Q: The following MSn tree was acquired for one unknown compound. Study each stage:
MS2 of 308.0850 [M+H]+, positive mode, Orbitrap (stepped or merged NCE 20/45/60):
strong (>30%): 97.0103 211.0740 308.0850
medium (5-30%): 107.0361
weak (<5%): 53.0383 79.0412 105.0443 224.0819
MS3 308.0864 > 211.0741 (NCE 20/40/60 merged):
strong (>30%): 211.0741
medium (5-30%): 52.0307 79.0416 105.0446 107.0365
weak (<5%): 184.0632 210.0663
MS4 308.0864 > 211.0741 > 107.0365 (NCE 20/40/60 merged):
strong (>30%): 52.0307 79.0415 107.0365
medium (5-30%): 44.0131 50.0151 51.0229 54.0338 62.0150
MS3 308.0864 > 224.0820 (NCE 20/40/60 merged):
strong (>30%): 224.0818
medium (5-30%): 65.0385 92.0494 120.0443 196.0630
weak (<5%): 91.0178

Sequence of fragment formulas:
C17H14N3OS+ -(C5H5S)-> C12H9N3O+
C17H14N3OS+ -(C4H4S)-> C13H10N3O+
Anyone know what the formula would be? C17H13N3OS. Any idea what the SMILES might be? c1cncc(-c2nc3cc(NCc4cccs4)ccc3o2)c1.
